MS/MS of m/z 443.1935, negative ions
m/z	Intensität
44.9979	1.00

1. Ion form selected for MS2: [M+HCOO]-
2. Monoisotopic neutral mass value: 398.1954
3. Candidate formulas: C21H26N4O4 (-0.3 ppm), C21H34O3S2 (+0.9 ppm), C21H32ClFN2S (-1.5 ppm), C15H35N4O2PS2 (+3.5 ppm); 44 CHNOPSFCl formulas within 5 ppm
4. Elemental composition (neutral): C21H26N4O4
5. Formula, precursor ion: C22H27N4O6-
6. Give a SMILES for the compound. COc1ccc(CNC(=O)NCC(c2ccco2)n2nc(C)cc2C)cc1OC
7. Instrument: Orbitrap ID-X
8. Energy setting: 60% (normalized)
